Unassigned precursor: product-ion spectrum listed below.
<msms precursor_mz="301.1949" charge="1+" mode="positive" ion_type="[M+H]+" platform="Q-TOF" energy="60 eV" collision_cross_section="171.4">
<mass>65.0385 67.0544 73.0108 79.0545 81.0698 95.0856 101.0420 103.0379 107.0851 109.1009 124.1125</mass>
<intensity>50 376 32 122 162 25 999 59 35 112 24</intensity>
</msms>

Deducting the [M+H]+ adduct from the precursor gives 301.1949 - 1.0073 = 300.1876 Da.
There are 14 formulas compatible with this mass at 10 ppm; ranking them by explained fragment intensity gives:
C15H28N2O2S +1.6 ppm, 97%
C8H25FN8OS +6.7 ppm, 52%
C13H27F3N2S +9.7 ppm, 52%
Top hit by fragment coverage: C15H28N2O2S [+1.6 ppm, RDBE 3]
Taking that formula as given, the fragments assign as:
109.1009 C8H13+, loss of C7H16N2O2S
107.0851 C8H11+, loss of C7H18N2O2S
101.0420 C5H9S+, loss of C10H20N2O2
81.0698 C6H9+, loss of C9H20N2O2S
79.0545 C6H7+, loss of C9H22N2O2S
73.0108 C3H5S+, loss of C12H24N2O2
67.0544 C5H7+, loss of C10H22N2O2S
65.0385 C5H5+, loss of C10H24N2O2S
Each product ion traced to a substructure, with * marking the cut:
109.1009 *CCC1(C*)CCCC1
107.0851 *CCC1(C*)CCCC1
101.0420 *CC1CCCS1
73.0108 *CCCS*
What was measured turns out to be COCCC1(CNC(=O)NCC2CCCS2)CCCC1, i.e. C15H28N2O2S.
